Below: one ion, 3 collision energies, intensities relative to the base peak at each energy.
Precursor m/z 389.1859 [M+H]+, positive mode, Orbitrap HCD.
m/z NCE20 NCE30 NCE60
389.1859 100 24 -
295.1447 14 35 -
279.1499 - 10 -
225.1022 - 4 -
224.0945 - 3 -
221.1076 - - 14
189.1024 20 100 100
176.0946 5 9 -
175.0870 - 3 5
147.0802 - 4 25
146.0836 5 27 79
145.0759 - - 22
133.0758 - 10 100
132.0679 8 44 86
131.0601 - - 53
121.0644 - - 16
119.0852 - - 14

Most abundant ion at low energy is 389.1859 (C24H25N2O3+); at high energy it is 189.1024 (C11H13N2O+).
{"fragments": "295.1447 C18H19N2O2+, 279.1499 C18H19N2O+, 221.1076 C15H13N2+, 189.1024 C11H13N2O+, 147.0802 C10H11O+, 146.0836 C9H10N2+, 145.0759 C9H9N2+, 133.0758 C8H9N2+", "formula": "C24H24N2O3", "smiles": "Cc1ccc(OCC(O)Cn2c(COc3ccccc3)nc3ccccc32)cc1"}
